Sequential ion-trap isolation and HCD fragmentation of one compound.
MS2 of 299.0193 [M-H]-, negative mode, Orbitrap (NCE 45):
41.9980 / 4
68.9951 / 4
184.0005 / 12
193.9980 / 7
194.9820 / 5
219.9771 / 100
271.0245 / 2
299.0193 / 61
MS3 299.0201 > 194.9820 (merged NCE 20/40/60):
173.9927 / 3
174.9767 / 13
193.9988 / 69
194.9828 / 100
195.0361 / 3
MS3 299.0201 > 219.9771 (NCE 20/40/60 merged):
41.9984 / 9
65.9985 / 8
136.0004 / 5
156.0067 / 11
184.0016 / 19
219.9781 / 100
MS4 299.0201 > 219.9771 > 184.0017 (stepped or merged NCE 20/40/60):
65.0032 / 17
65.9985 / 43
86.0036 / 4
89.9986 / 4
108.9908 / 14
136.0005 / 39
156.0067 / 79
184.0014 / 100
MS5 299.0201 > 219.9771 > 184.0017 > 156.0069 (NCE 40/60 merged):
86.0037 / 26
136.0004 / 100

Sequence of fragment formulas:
C13H7ClF3N2O- -(C5H5N)-> C8H2ClF3NO- -(ClH)-> C8HF3NO- -(CO)-> C7HF3N-
Q: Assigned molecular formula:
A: C13H8ClF3N2O
Q: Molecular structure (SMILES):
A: O=C(Nc1cc(Cl)ccc1C(F)(F)F)c1ccncc1
